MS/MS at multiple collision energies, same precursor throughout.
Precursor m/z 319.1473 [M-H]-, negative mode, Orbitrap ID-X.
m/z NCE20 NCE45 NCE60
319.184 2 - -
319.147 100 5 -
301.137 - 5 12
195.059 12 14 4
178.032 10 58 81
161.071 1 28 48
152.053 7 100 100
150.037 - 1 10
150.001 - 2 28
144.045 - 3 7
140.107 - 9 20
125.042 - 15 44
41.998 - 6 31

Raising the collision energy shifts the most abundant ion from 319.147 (C17H23N2O2S-) to 152.053 (C8H10NS-).
Formula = C17H24N2O2S
Smiles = NC(=O)c1c(NC(=O)CCC2CCCC2)sc2c1CCCC2
